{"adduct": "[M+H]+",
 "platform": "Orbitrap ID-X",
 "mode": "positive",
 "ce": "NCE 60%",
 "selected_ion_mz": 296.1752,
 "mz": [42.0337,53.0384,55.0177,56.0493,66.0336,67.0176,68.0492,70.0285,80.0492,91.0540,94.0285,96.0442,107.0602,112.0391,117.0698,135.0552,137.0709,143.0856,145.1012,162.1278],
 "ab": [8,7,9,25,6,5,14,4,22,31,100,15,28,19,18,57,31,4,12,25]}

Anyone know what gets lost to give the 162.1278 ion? C7H6N2O
Any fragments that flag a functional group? 91.0540 = benzyl/tropylium
Which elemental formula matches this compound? C18H21N3O
Annotated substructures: amide; benzene ring; pyrrolidine; pyrimidine
Putative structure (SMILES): Cc1ncc(C(=O)N2CCC(Cc3ccccc3)C2)c(C)n1
